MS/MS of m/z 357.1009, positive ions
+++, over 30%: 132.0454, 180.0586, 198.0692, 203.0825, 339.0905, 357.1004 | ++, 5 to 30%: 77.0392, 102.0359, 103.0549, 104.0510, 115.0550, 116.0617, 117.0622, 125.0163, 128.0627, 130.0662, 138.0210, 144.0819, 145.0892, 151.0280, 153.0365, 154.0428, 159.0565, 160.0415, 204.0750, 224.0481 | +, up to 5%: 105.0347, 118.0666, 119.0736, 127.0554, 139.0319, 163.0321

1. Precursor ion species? [M+H]+
2. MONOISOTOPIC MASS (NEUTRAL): 356.0928
3. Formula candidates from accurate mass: C19H17ClN2O3 (+2.4 ppm), C11H18ClF5N2O3 (+2.8 ppm), C13H12N10OS (+5.6 ppm), C9H21ClN8OS2 (-9.0 ppm); 118 CHNOPSFCl formulas within 10 ppm
4. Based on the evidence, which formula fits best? C19H17ClN2O3
5. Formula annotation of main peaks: 339.0905 C19H16ClN2O2+, 198.0692 C10H13ClNO+, 180.0586 C10H11ClN+, 160.0415 C9H6NO2+, 132.0454 C8H6NO+, 130.0662 C9H8N+, 104.0510 C7H6N+, 77.0392 C6H5+
6. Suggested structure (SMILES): O=C(Cc1noc2ccccc12)N1CCOC(c2cccc(Cl)c2)C1
7. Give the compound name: 2-(1,2-benzoxazol-3-yl)-1-[2-(3-chlorophenyl)morpholin-4-yl]ethan-1-one
8. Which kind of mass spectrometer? Bruker timsTOF Pro 2
9. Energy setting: 20/40/60 eV combined
10. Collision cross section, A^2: 185.2
